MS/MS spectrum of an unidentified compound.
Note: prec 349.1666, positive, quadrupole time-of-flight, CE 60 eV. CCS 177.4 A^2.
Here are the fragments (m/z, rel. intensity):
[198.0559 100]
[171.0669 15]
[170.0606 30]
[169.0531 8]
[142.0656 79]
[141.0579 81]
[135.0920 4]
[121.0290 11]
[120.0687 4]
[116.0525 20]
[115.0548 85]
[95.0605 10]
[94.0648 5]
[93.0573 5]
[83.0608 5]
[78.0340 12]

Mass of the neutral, [M+H]+ basis: 349.1666 - 1.0073 = 348.1593 Da
Filtering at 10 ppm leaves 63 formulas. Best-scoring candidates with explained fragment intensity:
C17H21FN4O3 -1.3 ppm, 96%
C20H20N4O2 +2.0 ppm, 96%
C18H25N2O3P -2.7 ppm, 93%
C15H21ClN8 +4.5 ppm, 94%
Tie-break: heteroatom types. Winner C20H20N4O2 (+2.0 ppm, RDBE 13); runner-up C17H21FN4O3 needs more element kinds.
Top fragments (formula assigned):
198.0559 C12H8NO2+, loss of C8H13N3
170.0606 C11H8NO+, loss of C9H13N3O
142.0656 C10H8N+, loss of C10H13N3O2
141.0579 C10H7N+, loss of C10H14N3O2
121.0290 C7H5O2+, loss of C13H16N4
95.0605 C5H7N2+, loss of C15H14N2O2
94.0648 C6H8N+, loss of C14H13N3O2
83.0608 C4H7N2+, loss of C16H14N2O2
78.0340 C5H4N+, loss of C15H17N3O2
Substructure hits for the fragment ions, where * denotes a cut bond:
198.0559 *C(=O)c1ccc(Oc2cccnc2)cc1
170.0606 *c1ccc(Oc2cccnc2)cc1
121.0290 *Oc1ccc(C(*)=O)cc1
95.0605 *C(*)c1cnn(C)c1
Note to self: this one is Cn1cc(C2CCCN2C(=O)c2ccc(Oc3cccnc3)cc2)cn1, C20H20N4O2.
The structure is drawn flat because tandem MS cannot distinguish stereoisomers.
